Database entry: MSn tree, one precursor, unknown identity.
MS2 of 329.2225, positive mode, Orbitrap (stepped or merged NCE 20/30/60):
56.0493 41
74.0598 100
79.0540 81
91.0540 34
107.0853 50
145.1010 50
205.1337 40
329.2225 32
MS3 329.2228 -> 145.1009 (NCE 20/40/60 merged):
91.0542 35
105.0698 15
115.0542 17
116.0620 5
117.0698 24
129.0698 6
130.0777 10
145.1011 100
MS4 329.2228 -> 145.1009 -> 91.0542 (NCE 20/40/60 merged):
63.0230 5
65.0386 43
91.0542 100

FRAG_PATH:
C20H29N2O2+ -(C9H16N2O2)-> C11H13+ -(C4H6)-> C7H7+
Identify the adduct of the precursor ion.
[M+H]+
What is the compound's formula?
C20H28N2O2
What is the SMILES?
CC1(C)CC(NC(=O)NC2CCOC(C3CC3)C2)c2ccccc21
Which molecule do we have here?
1-(2-cyclopropyloxan-4-yl)-3-(3,3-dimethyl-2,3-dihydro-1H-inden-1-yl)urea
